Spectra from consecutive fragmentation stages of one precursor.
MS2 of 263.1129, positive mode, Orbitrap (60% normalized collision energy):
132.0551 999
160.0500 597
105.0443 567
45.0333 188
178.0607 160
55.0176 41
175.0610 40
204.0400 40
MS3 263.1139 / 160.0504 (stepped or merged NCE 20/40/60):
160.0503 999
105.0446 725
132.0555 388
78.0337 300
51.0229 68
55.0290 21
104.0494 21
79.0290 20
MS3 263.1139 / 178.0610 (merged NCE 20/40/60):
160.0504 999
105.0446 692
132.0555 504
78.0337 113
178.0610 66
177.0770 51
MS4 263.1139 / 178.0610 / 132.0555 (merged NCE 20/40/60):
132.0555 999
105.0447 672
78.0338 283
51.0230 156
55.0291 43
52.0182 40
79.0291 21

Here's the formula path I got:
C12H15N4O3+, minus C4H9NO2 gives C8H6N3O+
- Ionization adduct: [M+H]+
- MolecularFormula: C12H14N4O3
- Give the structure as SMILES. COCCC(=O)Nc1ccc2[nH]nc(C(N)=O)c2c1
